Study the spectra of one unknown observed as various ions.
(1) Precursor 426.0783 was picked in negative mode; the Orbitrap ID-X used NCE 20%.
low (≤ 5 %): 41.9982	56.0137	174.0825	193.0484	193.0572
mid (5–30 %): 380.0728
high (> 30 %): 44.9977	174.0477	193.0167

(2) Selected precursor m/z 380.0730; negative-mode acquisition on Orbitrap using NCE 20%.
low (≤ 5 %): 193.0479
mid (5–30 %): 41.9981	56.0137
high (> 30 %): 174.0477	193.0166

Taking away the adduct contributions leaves 381.0801 from 426.0783 as [M+HCOO]-, 381.0803 from 380.0730 as [M-H]-.
{"formula": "C16H14ClF2N5O2", "fragments": "from the [M+HCOO]- precursor, 380.0728 C16H13ClF2N5O2-", "smiles": "Cn1cc(C(=O)NCCc2nc(-c3ccc(Cl)cc3)no2)c(C(F)F)n1"}
